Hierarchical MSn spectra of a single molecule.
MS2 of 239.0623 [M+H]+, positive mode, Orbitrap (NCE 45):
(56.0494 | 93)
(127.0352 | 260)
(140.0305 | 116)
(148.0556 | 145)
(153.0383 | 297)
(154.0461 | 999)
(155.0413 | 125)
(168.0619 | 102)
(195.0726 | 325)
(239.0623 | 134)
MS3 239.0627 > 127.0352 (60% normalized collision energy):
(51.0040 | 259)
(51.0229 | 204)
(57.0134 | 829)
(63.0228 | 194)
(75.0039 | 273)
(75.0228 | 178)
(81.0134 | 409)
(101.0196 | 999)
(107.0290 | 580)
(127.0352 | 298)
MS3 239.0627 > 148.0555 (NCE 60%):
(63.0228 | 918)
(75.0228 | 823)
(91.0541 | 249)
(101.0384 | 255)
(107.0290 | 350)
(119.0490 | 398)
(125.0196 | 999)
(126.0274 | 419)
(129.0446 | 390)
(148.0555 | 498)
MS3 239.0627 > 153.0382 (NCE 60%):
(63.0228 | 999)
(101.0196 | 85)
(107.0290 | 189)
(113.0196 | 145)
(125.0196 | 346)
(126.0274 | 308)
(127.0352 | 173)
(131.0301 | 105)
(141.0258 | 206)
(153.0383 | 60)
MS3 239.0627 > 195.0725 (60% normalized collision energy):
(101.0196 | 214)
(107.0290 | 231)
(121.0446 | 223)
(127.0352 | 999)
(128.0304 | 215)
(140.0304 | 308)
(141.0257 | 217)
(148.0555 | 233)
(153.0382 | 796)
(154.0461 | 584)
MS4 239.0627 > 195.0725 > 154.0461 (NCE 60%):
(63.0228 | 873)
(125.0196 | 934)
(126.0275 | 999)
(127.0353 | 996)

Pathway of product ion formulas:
C11H9F2N2O2+ -(CO2)-> C10H9F2N2+ -(C2H3N)-> C8H6F2N+
Formula	C11H8F2N2O2
Smiles	Cc1c(C(=O)O)cnn1-c1ccc(F)cc1F
Name	1-(2,4-difluorophenyl)-5-methyl-1H-pyrazole-4-carboxylic acid
